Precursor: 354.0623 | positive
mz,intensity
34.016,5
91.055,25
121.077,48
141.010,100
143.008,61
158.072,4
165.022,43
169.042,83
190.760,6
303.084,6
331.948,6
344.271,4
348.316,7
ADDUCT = [M+H]+
FORMULA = C13H14F3NO5S
FRAGMENTS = 143.008 C7H2F3+
NAME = 1-[3-(trifluoromethoxy)benzenesulfonyl]piperidine-4-carboxylic acid
SMILES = O=C(O)C1CCN(S(=O)(=O)c2cccc(OC(F)(F)F)c2)CC1
INSTRUMENT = Bruker timsTOF Pro 2
COLLISION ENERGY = 40 eV
CCS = 181.3
